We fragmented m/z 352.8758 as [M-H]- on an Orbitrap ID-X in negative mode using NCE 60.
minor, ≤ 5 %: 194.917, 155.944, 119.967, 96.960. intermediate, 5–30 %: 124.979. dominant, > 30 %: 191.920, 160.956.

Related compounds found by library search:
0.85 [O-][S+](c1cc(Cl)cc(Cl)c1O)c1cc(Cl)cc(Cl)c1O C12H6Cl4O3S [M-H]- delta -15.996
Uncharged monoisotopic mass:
353.8843
Chemical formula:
C12H6Cl4O2S
For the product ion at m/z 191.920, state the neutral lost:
C6H3Cl2O
In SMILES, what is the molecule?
Oc1c(Cl)cc(Cl)cc1Sc1cc(Cl)cc(Cl)c1O
Identity:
bithionol
